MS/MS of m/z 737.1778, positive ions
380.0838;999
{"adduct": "[2M+Na]+", "formula": "C15H14F3N3O4", "instrument": "Bruker timsTOF Pro 2", "collision_energy": "40 eV", "ccs": "242.5"}
